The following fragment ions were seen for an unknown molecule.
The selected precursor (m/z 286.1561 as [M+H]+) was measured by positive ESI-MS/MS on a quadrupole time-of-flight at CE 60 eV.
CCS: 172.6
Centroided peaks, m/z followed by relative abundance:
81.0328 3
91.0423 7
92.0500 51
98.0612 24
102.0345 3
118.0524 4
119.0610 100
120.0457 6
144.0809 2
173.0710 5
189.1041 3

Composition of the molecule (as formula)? C16H19N3O2. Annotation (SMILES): CCc1cc(=O)[nH]c(-c2cccc(NC(=O)C(C)C)c2)n1. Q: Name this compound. N-[3-(4-ethyl-6-oxo-1,6-dihydropyrimidin-2-yl)phenyl]-2-methylpropanamide.
